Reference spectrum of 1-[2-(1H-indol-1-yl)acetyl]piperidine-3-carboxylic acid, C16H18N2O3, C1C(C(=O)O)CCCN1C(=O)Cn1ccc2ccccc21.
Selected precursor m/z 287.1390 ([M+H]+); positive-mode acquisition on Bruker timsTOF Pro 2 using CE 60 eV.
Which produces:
Peak m/z	I(rel) (%)
77.039	23
102.047	3
103.055	32
117.058	5
128.050	9
130.066	100
Collision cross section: 164.4
